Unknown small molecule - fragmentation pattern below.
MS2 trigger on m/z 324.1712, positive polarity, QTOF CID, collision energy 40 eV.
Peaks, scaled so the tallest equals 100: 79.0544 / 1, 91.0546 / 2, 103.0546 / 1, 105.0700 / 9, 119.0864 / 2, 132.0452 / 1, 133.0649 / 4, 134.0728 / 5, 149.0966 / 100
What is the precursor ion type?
[M+H]+
Which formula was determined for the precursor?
C19H22N3O2+
m/z 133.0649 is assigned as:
C9H9O+
Lost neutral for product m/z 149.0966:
C9H9N3O
Diagnostic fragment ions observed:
91.0546 = benzyl/tropylium
Suggest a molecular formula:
C19H21N3O2
What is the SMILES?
COc1c(C)cc(CN(C)c2nc3ccccc3c(=O)[nH]2)cc1C
